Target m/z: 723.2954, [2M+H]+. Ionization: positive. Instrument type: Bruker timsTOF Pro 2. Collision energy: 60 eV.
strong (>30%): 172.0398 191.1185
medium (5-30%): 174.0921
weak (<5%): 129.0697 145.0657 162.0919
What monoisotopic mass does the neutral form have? 361.1426
Anyone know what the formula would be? C21H19N3O3
What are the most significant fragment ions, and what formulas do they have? 191.1185 C11H15N2O+, 174.0921 C11H12NO+, 172.0398 C10H6NO2+
What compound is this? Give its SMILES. NC(=O)C1CN(C(=O)c2c[nH]c(=O)c3ccccc23)CC1c1ccccc1
Which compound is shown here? rac-(3R,4S)-1-(1-oxo-1,2-dihydroisoquinoline-4-carbonyl)-4-phenylpyrrolidine-3-carboxamide
